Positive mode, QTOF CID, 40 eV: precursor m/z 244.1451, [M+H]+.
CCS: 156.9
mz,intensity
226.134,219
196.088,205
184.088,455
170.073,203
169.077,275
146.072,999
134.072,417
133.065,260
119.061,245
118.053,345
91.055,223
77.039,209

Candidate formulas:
C6H19ClFN7 (+1.5 ppm), C14H17N3O (+2.7 ppm), C8H19F2N3O3 (-6.7 ppm), C9H17F4N3 (+8.1 ppm), C7H14FN9 (+9.1 ppm); 8 CHNOPSFCl formulas within 10 ppm
Give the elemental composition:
C14H17N3O
Key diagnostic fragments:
77.039 = phenyl
Structure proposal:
OC1(C2CC2)CCN(c2nc3ccccc3[nH]2)C1
